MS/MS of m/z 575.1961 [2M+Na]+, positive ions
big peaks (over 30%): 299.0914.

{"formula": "C13H13FN4O2", "precursor_ion": "C26H26F2N8NaO4+", "instrument": "Bruker timsTOF Pro 2", "collision_energy": "20 eV", "ccs": "224.6"}
